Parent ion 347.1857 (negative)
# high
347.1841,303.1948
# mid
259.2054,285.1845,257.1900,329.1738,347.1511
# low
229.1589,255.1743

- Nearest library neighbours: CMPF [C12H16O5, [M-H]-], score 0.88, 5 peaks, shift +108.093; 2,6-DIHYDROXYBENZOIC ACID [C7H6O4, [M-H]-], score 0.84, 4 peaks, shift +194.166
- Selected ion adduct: [M-H]-
- What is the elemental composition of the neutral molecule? C20H28O5
- Which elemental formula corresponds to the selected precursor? C20H27O5-
- Main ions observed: 329.1738 C20H25O4-, 303.1948 C19H27O3-, 285.1845 C19H25O2-, 259.2054 C18H27O-, 257.1900 C18H25O-
- Neutral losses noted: H2O (water) to 329.1738, CO2 (carbon dioxide) to 303.1948
- Structural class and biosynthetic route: Terpenoids; Diterpenoids; Gibberellins
- What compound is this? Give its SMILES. C1CC2CC3(CC2=C)C(C(=O)O)C2C(C)(CCC(O)C2(C)C(=O)O)C13
- Which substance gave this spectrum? Gibberellin A14
- Instrument: Orbitrap ID-X, MSn scans merged into one pseudo-MS2
- Collision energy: NCE 20/40/45/60 merged
